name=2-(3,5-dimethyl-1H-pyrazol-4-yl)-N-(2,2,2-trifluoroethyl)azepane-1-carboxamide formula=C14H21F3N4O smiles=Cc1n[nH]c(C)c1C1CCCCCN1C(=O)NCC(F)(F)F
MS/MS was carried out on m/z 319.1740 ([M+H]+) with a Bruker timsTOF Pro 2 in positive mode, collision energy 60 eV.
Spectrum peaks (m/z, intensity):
68.049; 0.13 | 70.065; 0.04 | 77.039; 0.08 | 79.054; 0.13 | 80.050; 0.05 | 81.070; 0.13 | 82.065; 0.03 | 91.054; 0.03 | 93.057; 0.06 | 94.065; 0.19 | 97.076; 0.42 | 98.097; 0.72 | 108.081; 0.06 | 109.077; 1.00 | 118.065; 0.03 | 119.061; 0.04 | 120.068; 0.06 | 121.076; 0.07 | 123.092; 0.04 | 135.092; 0.17
